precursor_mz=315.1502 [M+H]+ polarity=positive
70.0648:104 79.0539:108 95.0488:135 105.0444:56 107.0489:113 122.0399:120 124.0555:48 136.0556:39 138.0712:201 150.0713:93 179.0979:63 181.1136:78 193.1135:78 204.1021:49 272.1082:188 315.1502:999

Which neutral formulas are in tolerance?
C18H19FN2O2 (-0.4 ppm), C11H19FN8S (-2.6 ppm), C20H23ClO (-2.6 ppm), C9H22N4O8 (-2.7 ppm), C11H16F2N8O (+4.5 ppm); 21 CHNOPSFCl formulas within 5 ppm
Proposed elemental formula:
C18H19FN2O2
Can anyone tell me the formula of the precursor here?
C18H20FN2O2+
Does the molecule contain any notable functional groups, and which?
amide, aniline nitrogen, benzene ring, piperazine, aryl fluoride
Structural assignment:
O=C(COc1ccccc1)N1CCN(c2ccccc2F)CC1
Instrument:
Orbitrap ID-X
Energy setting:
NCE 15/20/30/60 merged
